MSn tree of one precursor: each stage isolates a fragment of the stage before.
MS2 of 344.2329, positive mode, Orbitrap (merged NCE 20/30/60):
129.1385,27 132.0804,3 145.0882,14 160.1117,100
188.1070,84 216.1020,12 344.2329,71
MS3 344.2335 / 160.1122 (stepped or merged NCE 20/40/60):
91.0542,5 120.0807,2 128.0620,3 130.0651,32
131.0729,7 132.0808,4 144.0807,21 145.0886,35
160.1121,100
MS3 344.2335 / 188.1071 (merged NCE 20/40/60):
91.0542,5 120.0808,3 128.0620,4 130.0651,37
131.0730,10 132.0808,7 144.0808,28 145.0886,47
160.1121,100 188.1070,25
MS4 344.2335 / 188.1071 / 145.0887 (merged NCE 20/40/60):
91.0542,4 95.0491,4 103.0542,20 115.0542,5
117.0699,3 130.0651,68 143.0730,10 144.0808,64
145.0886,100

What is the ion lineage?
C20H30N3O2+, minus C9H16N2O2 gives C11H14N+
C20H30N3O2+, minus C8H16N2O gives C12H14NO+, minus C2H3O gives C10H11N+
{"adduct": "[M+H]+", "formula": "C20H29N3O2", "class": "Amino acids, peptides, and analogues", "smiles": "CCCN1CCN(C(=O)CN2C(=O)C(C)(C)c3cc(C)ccc32)CC1", "name": "3,3,5-TRIMETHYL-1-[2-OXO-2-(4-PROPYLPIPERAZIN-1-YL)ETHYL]-2,3-DIHYDRO-1H-INDOL-2-ONE"}
